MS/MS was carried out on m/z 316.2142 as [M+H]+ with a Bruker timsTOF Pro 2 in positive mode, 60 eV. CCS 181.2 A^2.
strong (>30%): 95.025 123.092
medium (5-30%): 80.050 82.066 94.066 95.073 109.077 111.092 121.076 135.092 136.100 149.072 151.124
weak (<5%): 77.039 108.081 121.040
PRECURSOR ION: C17H26N5O+
FORMULA: C17H25N5O
RDBE: 8
SMILES: Cc1nn(C)c(C)c1CC(C)NC(=O)c1cnn(C2CCC2)c1
